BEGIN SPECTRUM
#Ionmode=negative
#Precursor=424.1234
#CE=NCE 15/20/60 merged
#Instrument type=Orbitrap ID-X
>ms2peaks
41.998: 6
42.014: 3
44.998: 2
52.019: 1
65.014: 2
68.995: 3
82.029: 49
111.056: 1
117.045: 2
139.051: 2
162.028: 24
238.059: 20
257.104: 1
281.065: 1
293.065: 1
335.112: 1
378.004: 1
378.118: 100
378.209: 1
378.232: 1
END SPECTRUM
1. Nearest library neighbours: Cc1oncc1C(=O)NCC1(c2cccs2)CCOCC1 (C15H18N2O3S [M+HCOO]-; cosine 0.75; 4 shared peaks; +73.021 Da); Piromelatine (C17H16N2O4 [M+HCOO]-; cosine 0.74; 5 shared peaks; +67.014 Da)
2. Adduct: [M+HCOO]-
3. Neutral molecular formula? C17H16F3N5O2
4. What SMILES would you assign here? FC(F)(F)c1ccnc(Nc2cccc(C(=O)NCC3CNC(=O)C3)c2)n1
